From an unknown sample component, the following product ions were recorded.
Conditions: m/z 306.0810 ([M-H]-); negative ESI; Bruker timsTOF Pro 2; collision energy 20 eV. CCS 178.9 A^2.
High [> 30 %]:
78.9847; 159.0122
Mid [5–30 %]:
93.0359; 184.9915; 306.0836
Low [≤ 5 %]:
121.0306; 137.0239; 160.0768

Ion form [M-H]-; neutral M computed as 306.0810 + 1.0073 = 307.0883.
The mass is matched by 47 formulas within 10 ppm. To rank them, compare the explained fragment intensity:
C8H17N7O2S2 -0.8 ppm, 100%
C14H15FN3O2P -1.0 ppm, 100%
C15H17NO4S +1.5 ppm, 100%
C10H12F3N5O3 -3.1 ppm, 100%
C12H15F2NO6 +5.0 ppm, 100%
Same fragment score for C15H17NO4S and C8H17N7O2S2; reported formula C15H17NO4S (error +1.5 ppm, RDBE 8).
Proposed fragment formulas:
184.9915 C7H5O4S-, loss of C8H11N
160.0768 C10H10NO-, loss of C5H6O3S
159.0122 C6H7O3S-, loss of C9H9NO
78.9847 CH3O2S-, loss of C14H13NO2
Fragments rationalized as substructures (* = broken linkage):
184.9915 *C(=O)CS(=O)(=O)c1ccoc1C
160.0768 *CC(=O)Nc1cc(C)cc(C)c1
159.0122 *CS(=O)(=O)c1ccoc1C
78.9847 *CS(*)(=O)=O
Annotation: Cc1cc(C)cc(NC(=O)CS(=O)(=O)c2ccoc2C)c1, C15H17NO4S
